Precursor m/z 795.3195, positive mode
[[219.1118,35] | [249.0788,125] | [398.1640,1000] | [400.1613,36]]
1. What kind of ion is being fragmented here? [2M+H]+
2. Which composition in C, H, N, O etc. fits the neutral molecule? C20H23N5O2S
3. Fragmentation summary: 219.1118 C12H15N2O2+
4. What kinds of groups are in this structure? amide, methoxy, secondary amine, benzene ring, piperazine, pyrazole, thiazole
5. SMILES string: COc1ccccc1C1CNCCN1C(=O)c1sc(-c2cnn(C)c2)nc1C
6. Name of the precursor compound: 2-(2-methoxyphenyl)-1-[4-methyl-2-(1-methyl-1H-pyrazol-4-yl)-1,3-thiazole-5-carbonyl]piperazine
7. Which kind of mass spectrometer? Bruker timsTOF Pro 2
8. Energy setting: 40 eV
9. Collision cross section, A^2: 275.3
